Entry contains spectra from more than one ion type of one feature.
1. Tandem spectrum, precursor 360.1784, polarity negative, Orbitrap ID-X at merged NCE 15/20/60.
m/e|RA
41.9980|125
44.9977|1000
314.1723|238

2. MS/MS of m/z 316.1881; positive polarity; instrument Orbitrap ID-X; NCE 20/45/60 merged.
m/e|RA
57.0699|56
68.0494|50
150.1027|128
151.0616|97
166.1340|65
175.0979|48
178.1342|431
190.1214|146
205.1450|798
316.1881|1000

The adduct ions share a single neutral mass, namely 315.1802 from 360.1784 as [M+HCOO]-, 315.1808 from 316.1881 as [M+H]+.
Question: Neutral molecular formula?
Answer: C15H21N7O
Question: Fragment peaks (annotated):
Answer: from the [M+H]+ precursor, 178.1342 C10H16N3+, 166.1340 C9H16N3+, 151.0616 C6H7N4O+, 150.1027 C8H12N3+, 57.0699 C4H9+
Question: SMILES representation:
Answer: CN(Cc1nnc2n1CCNC2=O)c1ccnc(C(C)(C)C)n1
